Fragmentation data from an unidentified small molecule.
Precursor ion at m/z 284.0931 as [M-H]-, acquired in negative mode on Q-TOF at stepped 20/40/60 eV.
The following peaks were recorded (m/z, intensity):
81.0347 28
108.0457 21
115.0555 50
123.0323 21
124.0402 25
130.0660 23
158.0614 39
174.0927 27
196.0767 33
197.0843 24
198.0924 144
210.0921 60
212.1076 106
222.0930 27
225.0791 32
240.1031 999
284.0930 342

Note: [M-H]- assumed; M = 284.0931 + 1.0073 = 285.1004 Da.
31 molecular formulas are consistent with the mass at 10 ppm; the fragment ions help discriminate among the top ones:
C8H17ClFN5O3 -0.1 ppm, 96%
C7H17FN5O4P +0.6 ppm, 100%
C16H15NO4 +0.9 ppm, 100%
C8H19N3O6S +3.2 ppm, 86%
Fragment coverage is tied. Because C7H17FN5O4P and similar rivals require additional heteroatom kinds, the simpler C16H15NO4 is chosen (+0.9 ppm; RDBE 10).
Interpreting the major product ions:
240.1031 C15H14NO2-, loss of carbon dioxide (CO2)
225.0791 C14H11NO2-, loss of C2H3O2
212.1076 C14H14NO-, loss of C2O3
210.0921 C14H12NO-, loss of C2H2O3
198.0924 C13H12NO-, loss of C3H2O3
196.0767 C13H10NO-, loss of C3H4O3
158.0614 C10H8NO-, loss of C6H6O3
115.0555 C9H7-, loss of C7H7NO4
Fragment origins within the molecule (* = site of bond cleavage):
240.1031 *C1Cc2ccccc2CN1C(=O)c1ccoc1C
225.0791 *c1occc1C(=O)N1Cc2ccccc2CC1*
Output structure Cc1occc1C(=O)N1Cc2ccccc2CC1C(=O)O, formula C16H15NO4.
